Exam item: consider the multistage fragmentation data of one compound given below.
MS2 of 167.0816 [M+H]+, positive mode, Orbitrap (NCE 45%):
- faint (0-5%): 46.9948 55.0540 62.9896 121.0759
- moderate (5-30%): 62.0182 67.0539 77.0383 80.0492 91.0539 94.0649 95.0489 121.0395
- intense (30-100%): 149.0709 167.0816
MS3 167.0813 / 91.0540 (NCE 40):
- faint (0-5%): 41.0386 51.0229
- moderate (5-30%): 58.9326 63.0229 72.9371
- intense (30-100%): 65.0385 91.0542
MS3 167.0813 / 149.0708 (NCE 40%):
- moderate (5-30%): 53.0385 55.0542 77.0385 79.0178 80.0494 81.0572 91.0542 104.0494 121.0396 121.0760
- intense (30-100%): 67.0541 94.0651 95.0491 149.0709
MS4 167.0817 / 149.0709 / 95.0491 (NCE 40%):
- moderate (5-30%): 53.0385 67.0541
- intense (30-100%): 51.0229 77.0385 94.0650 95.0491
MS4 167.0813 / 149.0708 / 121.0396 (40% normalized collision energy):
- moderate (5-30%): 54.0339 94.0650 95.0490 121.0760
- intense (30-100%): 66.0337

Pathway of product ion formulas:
C8H11N2O2+, minus H2O gives C8H9N2O+, minus C2H2N2 gives C6H7O+
C8H11N2O2+, minus H2O gives C8H9N2O+, minus C2H4 gives C6H5N2O+
- Elemental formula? C8H10N2O2
- Output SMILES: O=C(O)c1n[nH]c2c1CCCC2
- Proposed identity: 4,5,6,7-Tetrahydro-1H-indazole-3-carboxylic acid
